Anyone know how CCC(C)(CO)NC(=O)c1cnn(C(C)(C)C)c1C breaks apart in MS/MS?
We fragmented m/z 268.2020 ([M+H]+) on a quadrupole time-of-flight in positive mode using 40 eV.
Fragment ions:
Big peaks [over 30%]: 109.041 [C5H5N2O+]. Mid-size peaks [5 to 30%]: 126.067 [C5H8N3O+]. Small peaks [up to 5%]: 83.061 [C4H7N2+].
